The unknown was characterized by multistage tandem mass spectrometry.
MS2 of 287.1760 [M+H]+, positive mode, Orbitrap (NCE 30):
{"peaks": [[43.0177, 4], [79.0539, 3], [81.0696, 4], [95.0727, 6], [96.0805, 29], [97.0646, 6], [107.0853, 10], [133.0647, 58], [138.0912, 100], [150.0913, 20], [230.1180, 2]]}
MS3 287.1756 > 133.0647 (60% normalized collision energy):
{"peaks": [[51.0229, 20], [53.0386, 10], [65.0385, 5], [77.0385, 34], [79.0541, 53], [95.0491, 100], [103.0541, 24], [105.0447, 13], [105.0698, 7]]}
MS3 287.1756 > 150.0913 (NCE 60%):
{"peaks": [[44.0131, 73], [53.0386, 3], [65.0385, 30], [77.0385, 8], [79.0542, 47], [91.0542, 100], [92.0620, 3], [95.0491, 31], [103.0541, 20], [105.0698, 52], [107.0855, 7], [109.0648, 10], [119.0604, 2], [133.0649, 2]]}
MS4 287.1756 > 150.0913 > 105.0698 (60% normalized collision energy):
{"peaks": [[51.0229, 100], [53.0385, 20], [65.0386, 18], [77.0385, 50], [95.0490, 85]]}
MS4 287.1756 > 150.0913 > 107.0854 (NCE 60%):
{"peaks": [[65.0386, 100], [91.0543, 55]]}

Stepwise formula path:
C17H23N2O2+ -(C8H14N2O)-> C9H9O+
C17H23N2O2+ -(C8H11NO)-> C9H12NO+ -(CH3NO)-> C8H9+
C17H23N2O2+ -(C8H11NO)-> C9H12NO+ -(CHNO)-> C8H11+
Which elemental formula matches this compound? C17H22N2O2
Please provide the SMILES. CCC(NC(=O)c1ccc(C)cc1C)c1c(C)noc1C
